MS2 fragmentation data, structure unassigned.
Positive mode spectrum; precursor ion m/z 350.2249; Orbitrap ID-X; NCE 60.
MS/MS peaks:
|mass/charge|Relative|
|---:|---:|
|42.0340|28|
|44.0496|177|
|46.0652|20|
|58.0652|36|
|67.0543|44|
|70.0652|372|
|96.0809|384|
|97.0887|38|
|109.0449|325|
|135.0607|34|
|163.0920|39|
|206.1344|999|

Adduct [M+H]+ -> M = 350.2249 - 1.0073 = 349.2176 Da
A 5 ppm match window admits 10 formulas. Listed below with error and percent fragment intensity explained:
C16H29F2N3O3 -0.2 ppm, 44%
C12H28FN9S +1.1 ppm, 57%
C11H27N9O4 -2.8 ppm, 44%
C19H28FN3O2 +3.1 ppm, 100%
m/z 206.1344 is explained by C19H28FN3O2 as C13H17FN+; no subformula of C12H28FN9S matches it.
Most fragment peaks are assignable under C19H28FN3O2, so it is kept (+3.1 ppm, RDBE 7).
Annotated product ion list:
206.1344 C13H17FN+, loss of C6H12N2O2
163.0920 C11H12F+, loss of C8H17N3O2
109.0449 C7H6F+, loss of C12H23N3O2; fluorobenzyl
97.0887 C6H11N+, loss of C13H18FN2O2
96.0809 C6H10N+, loss of C13H19FN2O2
70.0652 C4H8N+, loss of C15H21FN2O2
67.0543 C5H7+, loss of C14H22FN3O2
58.0652 C3H8N+, loss of C16H21FN2O2
44.0496 C2H6N+, loss of C17H23FN2O2
Candidate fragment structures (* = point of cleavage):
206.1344 *CN1CCC(Cc2cccc(F)c2)CC1
109.0449 *Cc1cccc(F)c1
In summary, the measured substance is CC(NC(=O)CN1CCC(Cc2cccc(F)c2)CC1)C(=O)N(C)C, of composition C19H28FN3O2.
